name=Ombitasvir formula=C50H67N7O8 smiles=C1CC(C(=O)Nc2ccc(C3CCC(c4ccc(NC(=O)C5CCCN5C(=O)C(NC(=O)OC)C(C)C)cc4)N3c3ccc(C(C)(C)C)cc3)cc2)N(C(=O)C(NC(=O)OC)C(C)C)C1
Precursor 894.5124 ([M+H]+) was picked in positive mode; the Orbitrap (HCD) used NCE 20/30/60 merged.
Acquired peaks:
m/z;Relative intensity
70.065;1.000
255.134;0.386
130.086;0.065
98.060;0.020
